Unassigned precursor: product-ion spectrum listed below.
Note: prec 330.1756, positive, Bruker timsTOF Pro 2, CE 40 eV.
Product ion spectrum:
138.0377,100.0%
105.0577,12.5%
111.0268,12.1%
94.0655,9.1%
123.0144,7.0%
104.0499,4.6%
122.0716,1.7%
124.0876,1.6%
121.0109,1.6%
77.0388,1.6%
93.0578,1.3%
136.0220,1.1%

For [M+H]+ the neutral molecule weighs 330.1756 - 1.0073 = 329.1683.
Mass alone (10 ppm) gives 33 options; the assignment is C17H23N5S, error +2.8 ppm, RDBE 9.
Annotated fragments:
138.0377 C7H8NS+, loss of C10H16N4
123.0144 C6H5NS+, loss of C11H19N4
94.0655 C6H8N+, loss of C11H16N4S
Record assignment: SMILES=n1cc(CN2CCC(N(C)Cc3ncccn3)C2)sc1C1CC1; formula=C17H23N5S
